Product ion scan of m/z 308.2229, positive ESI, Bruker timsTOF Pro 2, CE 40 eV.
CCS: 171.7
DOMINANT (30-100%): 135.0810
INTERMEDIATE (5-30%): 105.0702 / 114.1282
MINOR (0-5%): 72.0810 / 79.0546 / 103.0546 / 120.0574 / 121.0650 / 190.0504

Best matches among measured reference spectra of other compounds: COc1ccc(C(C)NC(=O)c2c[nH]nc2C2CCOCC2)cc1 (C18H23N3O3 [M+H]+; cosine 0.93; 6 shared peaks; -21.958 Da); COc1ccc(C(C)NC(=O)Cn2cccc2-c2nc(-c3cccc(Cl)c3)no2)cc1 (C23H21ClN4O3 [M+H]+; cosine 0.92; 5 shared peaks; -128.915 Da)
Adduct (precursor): [M+H]+
State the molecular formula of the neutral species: C18H29NO3
Which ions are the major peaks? 135.0810 C9H11O+, 114.1282 C7H16N+, 105.0702 C8H9+, 103.0546 C8H7+, 79.0546 C6H7+
Key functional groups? amide, alcohol, methoxy, benzene ring
Annotation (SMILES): CCC(NC(=O)CC(C)c1ccccc1OC)C(O)C(C)C
